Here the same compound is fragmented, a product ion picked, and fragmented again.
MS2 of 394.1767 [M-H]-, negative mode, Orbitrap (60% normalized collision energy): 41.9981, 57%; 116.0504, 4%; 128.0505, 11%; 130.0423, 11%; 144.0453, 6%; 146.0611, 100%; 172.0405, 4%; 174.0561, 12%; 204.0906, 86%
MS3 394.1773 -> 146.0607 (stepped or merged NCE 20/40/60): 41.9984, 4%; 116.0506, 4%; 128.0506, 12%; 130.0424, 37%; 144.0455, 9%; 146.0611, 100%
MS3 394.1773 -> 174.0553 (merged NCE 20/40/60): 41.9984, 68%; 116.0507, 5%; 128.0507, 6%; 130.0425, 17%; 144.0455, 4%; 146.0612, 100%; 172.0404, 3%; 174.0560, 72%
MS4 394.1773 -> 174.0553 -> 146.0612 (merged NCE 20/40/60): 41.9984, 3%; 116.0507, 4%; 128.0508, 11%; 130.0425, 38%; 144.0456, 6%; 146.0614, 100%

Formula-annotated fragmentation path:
C22H24N3O4- -(C13H16N2O3)-> C9H8NO-
C22H24N3O4- -(C12H16N2O2)-> C10H8NO2- -(CO)-> C9H8NO-
formula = C22H25N3O4
smiles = COc1ccc(C(=O)N2CCCC2)cc1NC(=O)NC1c2ccccc2CC1O
